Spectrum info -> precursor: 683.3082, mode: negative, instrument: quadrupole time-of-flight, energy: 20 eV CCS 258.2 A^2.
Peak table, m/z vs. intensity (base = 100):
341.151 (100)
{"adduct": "[2M-H]-", "formula": "C19H22N2O4", "fragments": "341.151 C19H21N2O4-"}
